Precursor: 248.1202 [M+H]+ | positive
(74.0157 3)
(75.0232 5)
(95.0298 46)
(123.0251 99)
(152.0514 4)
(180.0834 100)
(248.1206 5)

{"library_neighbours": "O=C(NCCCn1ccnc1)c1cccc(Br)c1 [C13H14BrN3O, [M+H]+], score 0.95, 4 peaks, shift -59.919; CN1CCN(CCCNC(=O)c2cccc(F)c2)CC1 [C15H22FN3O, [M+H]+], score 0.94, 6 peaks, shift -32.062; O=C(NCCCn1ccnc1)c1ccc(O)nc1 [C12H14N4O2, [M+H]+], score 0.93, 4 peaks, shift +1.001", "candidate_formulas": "C15H18ClN (+0.6 ppm), C10H15F2N3O2 (-1.3 ppm), C11H19FNO2P (-3.3 ppm), C13H14FN3O (+3.4 ppm); 11 CHNOPSFCl formulas within 10 ppm", "formula": "C13H14FN3O", "rdbe": "8", "smiles": "O=C(NCCCn1ccnc1)c1cccc(F)c1", "instrument": "Bruker timsTOF Pro 2", "collision_energy": "stepped 20/40/60 eV", "ccs": "158.5"}
